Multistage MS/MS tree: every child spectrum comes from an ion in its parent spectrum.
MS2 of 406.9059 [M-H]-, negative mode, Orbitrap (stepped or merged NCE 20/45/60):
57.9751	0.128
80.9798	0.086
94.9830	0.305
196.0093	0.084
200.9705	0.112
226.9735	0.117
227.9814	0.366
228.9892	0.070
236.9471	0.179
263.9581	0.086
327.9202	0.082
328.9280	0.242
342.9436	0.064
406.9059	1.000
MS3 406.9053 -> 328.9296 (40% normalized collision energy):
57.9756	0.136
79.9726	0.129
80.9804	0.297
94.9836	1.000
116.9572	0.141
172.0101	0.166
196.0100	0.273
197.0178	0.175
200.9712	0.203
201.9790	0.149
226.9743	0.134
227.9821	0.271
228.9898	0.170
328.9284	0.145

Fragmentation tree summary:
C12H8ClN2O4S4- -(CH2O2S)-> C11H6ClN2O2S3-
- Deduce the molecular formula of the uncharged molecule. C12H9ClN2O4S4
- Proposed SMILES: c1(NS(=O)(=O)c2ccc(Cl)s2)ccc2nc(S(C)(=O)=O)sc2c1
- Best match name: 5-CHLORO-N-(2-METHANESULFONYL-1,3-BENZOTHIAZOL-6-YL)THIOPHENE-2-SULFONAMIDE
